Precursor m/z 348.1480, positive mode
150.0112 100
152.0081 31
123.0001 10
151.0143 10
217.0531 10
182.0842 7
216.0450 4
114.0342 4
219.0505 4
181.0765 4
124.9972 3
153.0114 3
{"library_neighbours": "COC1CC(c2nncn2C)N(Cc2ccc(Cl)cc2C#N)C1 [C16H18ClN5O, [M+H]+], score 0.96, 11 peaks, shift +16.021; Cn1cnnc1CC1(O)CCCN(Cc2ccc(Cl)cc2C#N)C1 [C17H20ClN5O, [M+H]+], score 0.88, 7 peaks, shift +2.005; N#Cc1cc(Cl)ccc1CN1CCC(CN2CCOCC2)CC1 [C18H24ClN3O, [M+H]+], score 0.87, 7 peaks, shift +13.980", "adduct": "[M+H]+", "neutral_mass": "347.1401", "candidate_formulas": "C18H22ClN3O2 (+1.9 ppm), C17H27Cl2NO2 (-3.3 ppm), C11H24F3N5S2 (-5.2 ppm); 66 CHNOPSFCl formulas within 10 ppm", "formula": "C18H22ClN3O2", "fragments": "217.0531 C12H10ClN2+, 182.0842 C12H10N2+, 150.0112 C8H5ClN+, 123.0001 C7H4Cl+, 114.0342 C8H4N+", "name": "5-chloro-2-{[(2S,4S)-4-methoxy-2-(pyrrolidine-1-carbonyl)pyrrolidin-1-yl]methyl}benzonitrile", "smiles": "COC1CC(C(=O)N2CCCC2)N(Cc2ccc(Cl)cc2C#N)C1", "instrument": "Bruker timsTOF Pro 2", "collision_energy": "60 eV", "ccs": "178.6"}
